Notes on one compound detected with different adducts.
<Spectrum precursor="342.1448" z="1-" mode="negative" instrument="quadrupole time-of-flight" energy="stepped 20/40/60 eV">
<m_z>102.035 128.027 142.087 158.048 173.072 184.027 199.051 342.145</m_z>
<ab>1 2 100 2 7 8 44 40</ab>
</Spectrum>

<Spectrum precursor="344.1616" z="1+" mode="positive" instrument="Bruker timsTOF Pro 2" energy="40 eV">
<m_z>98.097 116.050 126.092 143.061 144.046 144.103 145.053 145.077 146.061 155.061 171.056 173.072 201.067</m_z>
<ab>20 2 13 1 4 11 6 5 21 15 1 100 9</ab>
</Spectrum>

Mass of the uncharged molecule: 343.1521 from 342.1448 as [M-H]-, 343.1543 from 344.1616 as [M+H]+.
- What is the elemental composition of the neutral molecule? C18H21N3O4
- Major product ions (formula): from the [M-H]- precursor, 199.051 C11H7N2O2-; 184.027 C10H4N2O2-; 173.072 C10H9N2O-; 142.087 C7H12NO2-
- Which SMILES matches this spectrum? CC1CC(C(=O)O)CN(C(=O)Cc2nn(C)c(=O)c3ccccc23)C1
